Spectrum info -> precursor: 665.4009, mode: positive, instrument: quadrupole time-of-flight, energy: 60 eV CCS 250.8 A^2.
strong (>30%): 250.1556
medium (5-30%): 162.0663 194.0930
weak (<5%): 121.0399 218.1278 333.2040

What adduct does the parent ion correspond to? [2M+H]+. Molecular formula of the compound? C16H24N6O2. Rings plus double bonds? 8. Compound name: 2-[(2S,4R)-4-methoxy-2-(4-methyl-4H-1,2,4-triazol-3-yl)pyrrolidin-1-yl]-6-(2-methylpropoxy)pyrazine. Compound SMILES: O(CC(C)C)c1cncc(N2CC(OC)CC2c2nncn2C)n1.
